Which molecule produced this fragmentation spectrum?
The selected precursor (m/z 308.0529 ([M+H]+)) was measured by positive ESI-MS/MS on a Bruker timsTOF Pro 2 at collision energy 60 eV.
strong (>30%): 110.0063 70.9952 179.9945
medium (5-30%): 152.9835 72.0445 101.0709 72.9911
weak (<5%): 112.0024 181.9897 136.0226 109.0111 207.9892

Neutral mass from [M+H]+: 308.0529 - 1.0073 = 307.0456 Da.
Accurate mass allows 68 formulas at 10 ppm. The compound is C13H13N3O2S2 (+2.3 ppm, 9 rings plus double bonds).
Given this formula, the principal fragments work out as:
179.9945 C8H6NS2+, loss of C5H8N2O2
110.0063 C5H4NS+, loss of C8H10N2O2S
101.0709 C4H9N2O+, loss of C9H5NOS2
72.0445 C3H6NO+, loss of C10H8N2OS2
These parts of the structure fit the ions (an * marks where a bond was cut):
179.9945 *Cc1csc(-c2ccsc2)n1
101.0709 *N1CCNC(=O)C1
Verdict: O=C1CN(C(=O)Cc2csc(-c3ccsc3)n2)CCN1 (formula C13H13N3O2S2).
Remember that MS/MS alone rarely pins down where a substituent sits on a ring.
